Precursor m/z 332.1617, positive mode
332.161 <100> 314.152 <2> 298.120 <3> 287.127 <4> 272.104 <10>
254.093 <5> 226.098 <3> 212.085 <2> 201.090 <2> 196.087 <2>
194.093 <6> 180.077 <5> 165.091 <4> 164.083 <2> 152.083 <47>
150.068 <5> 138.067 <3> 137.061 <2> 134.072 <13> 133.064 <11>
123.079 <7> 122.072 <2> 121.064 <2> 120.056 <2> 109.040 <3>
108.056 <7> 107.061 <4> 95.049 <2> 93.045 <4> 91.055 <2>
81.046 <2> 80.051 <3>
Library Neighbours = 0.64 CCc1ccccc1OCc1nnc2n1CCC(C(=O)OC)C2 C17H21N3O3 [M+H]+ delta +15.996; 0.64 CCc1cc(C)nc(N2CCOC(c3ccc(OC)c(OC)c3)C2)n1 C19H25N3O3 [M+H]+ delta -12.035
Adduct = [M+H]+
Formula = C17H21N3O4
Smiles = n1c(CO)ccnc1N1CCOC(c2ccc(OC)c(OC)c2)C1
Instrument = Bruker timsTOF Pro 2
Collision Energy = 20/40/60 eV combined
